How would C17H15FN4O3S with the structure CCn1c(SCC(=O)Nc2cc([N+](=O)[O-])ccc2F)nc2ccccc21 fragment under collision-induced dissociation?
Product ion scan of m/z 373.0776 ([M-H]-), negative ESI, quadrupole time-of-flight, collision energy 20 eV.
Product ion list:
{"m_z": [133.017,163.015,293.104,325.076,353.072],
 "intensity": [2,89,10,2,100]}
CCS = 187.5
